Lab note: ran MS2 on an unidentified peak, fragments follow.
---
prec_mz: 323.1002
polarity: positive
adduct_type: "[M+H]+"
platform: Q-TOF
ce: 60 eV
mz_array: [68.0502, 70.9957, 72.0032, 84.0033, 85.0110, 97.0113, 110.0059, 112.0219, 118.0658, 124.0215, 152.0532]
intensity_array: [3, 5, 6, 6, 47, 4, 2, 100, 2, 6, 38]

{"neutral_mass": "322.0922", "formula": "C14H18N4OS2", "smiles": "C1CC1c1nc(C(C)NC(=O)NCc2ncc(C)s2)cs1", "name": "1-[1-(2-cyclopropyl-1,3-thiazol-4-yl)ethyl]-3-[(5-methyl-1,3-thiazol-2-yl)methyl]urea"}
